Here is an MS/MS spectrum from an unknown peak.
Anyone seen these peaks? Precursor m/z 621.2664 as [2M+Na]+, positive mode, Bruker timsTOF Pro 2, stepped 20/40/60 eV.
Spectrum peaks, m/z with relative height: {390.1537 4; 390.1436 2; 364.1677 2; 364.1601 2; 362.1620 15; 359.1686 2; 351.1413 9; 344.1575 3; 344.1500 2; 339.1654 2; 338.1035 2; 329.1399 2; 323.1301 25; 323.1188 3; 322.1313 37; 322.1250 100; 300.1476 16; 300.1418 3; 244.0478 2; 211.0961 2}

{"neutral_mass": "299.1382", "precursor_ion": "C30H34N10NaO4+", "formula": "C15H17N5O2", "rdbe": "10", "groups": "amide; lactam; benzene ring", "smiles": "Cc1ccc(N2CCCC(NC(=O)c3c[nH]nn3)C2=O)cc1", "name": "N-[1-(4-methylphenyl)-2-oxopiperidin-3-yl]-1H-1,2,3-triazole-4-carboxamide"}
